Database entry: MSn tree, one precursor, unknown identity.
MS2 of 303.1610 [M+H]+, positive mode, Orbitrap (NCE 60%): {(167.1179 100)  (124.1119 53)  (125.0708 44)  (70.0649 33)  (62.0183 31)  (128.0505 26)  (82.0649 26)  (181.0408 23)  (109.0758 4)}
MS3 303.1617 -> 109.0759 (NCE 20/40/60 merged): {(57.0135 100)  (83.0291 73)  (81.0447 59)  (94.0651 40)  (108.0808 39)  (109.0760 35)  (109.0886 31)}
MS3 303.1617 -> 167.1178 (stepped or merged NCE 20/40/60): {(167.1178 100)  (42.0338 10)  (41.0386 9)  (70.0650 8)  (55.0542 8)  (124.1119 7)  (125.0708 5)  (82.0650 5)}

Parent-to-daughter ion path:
C16H20FN4O+ -(C10H11FN2O)-> C6H9N2+
C16H20FN4O+ -(C7H5FN2)-> C9H15N2O+
1. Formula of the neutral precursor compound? C16H19FN4O
2. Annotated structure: CC1CN(C2CC2)CC1NC(=O)c1ncc2c(F)cccn12
